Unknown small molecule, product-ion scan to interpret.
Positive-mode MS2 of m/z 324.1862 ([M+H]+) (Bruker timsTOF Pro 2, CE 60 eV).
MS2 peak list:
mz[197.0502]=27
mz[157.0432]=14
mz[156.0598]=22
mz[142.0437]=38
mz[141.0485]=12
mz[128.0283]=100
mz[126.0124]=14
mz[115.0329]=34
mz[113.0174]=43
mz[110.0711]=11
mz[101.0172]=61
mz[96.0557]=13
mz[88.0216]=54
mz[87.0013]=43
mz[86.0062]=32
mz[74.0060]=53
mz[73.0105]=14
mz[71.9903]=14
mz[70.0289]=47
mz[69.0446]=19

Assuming [M+H]+, subtracting the adduct gives 324.1862 - 1.0073 = 323.1789 Da for the neutral.
23 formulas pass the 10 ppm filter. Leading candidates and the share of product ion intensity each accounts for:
C12H26FN5O2S -0.6 ppm, 94%
C13H30N3O2PS -2.2 ppm, 98%
C15H25N5OS +2.9 ppm, 100%
C13H27FN3O3P +4.7 ppm, 75%
Most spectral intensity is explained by C15H25N5OS; it sits at +2.9 ppm with RDBE 6.
Candidate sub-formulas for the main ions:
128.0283 C4H6N3S+, loss of C11H20N2O
113.0174 C4H5N2S+, loss of C11H21N3O
101.0172 C3H5N2S+, loss of C12H21N3O
87.0013 C2H3N2S+, loss of C13H23N3O
70.0289 C3H4NO+, loss of C12H22N4S
Cleavage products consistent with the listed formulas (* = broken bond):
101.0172 *c1nc(C)ns1
87.0013 *c1nsc(*)n1
Output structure CCCC1CC1NC(=O)N1CCCN(c2nc(C)ns2)CC1, formula C15H25N5OS.
